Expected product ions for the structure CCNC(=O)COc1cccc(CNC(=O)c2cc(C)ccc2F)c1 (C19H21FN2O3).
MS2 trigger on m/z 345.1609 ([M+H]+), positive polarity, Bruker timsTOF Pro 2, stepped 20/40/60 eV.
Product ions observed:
Peak m/z | int | ion
:--- | :--- | :---
77.0389 | 0.10 | C6H5+
91.0547 | 0.29 | C7H7+
93.0701 | 0.11 | C7H9+
107.0496 | 0.35 | C7H7O+
109.0452 | 0.08 | C7H6F+
121.0653 | 0.34 | C8H9O+
137.0405 | 0.26 | C8H6FO+
192.1032 | 1.00 | 
Ion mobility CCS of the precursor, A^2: 173.1
